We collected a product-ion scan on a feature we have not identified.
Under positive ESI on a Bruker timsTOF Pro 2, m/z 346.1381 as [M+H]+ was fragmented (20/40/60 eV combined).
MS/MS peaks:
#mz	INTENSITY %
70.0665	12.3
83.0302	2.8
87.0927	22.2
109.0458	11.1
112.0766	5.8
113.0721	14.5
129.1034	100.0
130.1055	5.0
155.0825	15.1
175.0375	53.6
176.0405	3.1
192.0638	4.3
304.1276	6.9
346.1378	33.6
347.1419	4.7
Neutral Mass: 345.1300
Diagnostic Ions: 70.0665 = pyrrolinium (proline/pyrrolidine immonium)
Formula: C15H18F3N3O3
Groups: amide; urea; benzene ring; pyrrolidine; trifluoromethyl
Smiles: CC(=O)N1CCC(NC(=O)NCc2cccc(OC(F)(F)F)c2)C1
Name: 3-[(3R)-1-acetylpyrrolidin-3-yl]-1-{[3-(trifluoromethoxy)phenyl]methyl}urea
